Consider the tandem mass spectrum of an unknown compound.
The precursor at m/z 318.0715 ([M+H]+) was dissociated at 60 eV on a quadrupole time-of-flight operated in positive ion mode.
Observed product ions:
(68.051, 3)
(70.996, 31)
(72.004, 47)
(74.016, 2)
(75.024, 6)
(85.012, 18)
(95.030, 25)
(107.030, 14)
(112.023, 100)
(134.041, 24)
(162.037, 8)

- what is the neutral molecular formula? C15H12FN3O2S
- Please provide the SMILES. Cc1csc(CNC(=O)c2cc(-c3cccc(F)c3)no2)n1
- What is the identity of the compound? 3-(3-fluorophenyl)-N-[(4-methyl-1,3-thiazol-2-yl)methyl]-1,2-oxazole-5-carboxamide
